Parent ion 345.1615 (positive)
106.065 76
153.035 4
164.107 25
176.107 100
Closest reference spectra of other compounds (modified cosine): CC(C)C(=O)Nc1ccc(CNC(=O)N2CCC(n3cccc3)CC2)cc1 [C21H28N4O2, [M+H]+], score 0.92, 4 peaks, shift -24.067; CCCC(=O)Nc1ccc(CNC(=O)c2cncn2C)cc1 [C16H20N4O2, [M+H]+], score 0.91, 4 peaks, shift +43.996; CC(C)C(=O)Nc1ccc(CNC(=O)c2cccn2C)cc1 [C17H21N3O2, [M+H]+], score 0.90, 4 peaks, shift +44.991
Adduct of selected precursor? [M+H]+
Formulas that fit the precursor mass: C19H21FN2O3 (+1.8 ppm), C19H24N2O2S (-4.7 ppm), C10H26FN6O2PS (-5.0 ppm), C13H26ClFN2O5 (+8.1 ppm); 62 CHNOPSFCl formulas within 10 ppm
Elemental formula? C19H21FN2O3
Ring/double-bond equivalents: 10
Moieties: amide, methoxy, benzene ring, aryl fluoride
Give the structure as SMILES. COc1cc(C(=O)NCc2ccc(NC(=O)C(C)C)cc2)ccc1F
Which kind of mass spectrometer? Bruker timsTOF Pro 2
Energy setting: 20 eV
CCS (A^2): 193.9
